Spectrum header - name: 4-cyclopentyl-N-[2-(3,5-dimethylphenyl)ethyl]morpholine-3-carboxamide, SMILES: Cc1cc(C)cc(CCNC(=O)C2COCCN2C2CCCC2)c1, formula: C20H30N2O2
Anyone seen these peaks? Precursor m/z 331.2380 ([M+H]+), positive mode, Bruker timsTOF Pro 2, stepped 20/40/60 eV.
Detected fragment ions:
strong (>30%): 154.1231 86.0608
medium (5-30%): 331.2389 133.1016
weak (<5%): 263.1763 150.1281
Ion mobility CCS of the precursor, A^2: 182.1
